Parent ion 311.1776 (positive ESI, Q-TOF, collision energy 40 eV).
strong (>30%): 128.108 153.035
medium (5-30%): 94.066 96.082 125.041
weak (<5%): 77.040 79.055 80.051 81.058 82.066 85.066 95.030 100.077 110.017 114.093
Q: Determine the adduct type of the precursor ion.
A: [M+H]+
Q: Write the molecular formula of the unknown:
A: C16H23FN2O3
Q: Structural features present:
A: amide, methoxy, tertiary amine, benzene ring, pyrrolidine, aryl fluoride
Q: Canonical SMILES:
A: COc1ccc(C(=O)N(C)CC2CC(OC)CN2C)cc1F
